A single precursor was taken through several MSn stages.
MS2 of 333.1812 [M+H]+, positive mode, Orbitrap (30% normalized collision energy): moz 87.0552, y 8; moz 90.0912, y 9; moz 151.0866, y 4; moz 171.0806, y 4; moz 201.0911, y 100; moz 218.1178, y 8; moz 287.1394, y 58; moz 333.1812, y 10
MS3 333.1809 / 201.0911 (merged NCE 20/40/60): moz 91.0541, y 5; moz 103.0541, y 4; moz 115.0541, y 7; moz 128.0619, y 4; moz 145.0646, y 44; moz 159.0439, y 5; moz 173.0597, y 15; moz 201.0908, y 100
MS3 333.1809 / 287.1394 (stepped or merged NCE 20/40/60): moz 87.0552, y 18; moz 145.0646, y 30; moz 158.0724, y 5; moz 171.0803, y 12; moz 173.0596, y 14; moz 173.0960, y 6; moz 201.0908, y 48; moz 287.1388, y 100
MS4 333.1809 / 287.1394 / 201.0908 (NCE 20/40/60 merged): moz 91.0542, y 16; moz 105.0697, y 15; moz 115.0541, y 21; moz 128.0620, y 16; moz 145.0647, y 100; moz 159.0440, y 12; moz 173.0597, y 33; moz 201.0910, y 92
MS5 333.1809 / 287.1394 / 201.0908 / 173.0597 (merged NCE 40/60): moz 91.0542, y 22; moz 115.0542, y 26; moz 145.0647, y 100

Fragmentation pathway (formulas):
C18H25N2O4+, minus C5H12N2O2 gives C13H13O2+
C18H25N2O4+, minus C2H6O gives C16H19N2O3+, minus C3H6N2O gives C13H13O2+, minus C2H4 gives C11H9O2+
What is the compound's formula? C18H24N2O4. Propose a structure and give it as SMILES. CCOCCN1C(=O)NC2c3cc(C)ccc3OC13CCCOC23.
